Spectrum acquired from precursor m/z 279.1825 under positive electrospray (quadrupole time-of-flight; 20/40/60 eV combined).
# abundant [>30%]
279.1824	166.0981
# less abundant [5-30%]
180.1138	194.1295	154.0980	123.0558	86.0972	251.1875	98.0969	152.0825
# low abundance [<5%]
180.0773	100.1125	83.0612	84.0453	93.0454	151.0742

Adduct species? [M+H]+. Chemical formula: C14H22N4O2. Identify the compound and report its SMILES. CCCN1CCCN(c2nc(C)cc(OC)n2)CC1=O.
